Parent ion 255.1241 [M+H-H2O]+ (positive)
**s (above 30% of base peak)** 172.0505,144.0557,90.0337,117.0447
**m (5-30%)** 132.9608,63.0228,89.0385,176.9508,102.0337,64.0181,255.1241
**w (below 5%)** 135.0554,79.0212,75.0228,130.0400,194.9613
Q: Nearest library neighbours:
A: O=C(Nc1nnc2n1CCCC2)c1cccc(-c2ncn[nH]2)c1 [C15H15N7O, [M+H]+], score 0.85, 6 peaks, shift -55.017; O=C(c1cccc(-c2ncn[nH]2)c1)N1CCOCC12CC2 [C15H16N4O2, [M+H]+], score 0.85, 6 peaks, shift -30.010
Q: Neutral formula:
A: C14H16N4O2
Q: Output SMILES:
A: Cn1cc(CN2Cc3ccccc3CC2C(=O)O)nn1
Q: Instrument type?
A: Orbitrap ID-X, MSn scans merged into one pseudo-MS2
Q: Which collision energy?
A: stepped or merged NCE 15/20/40/60
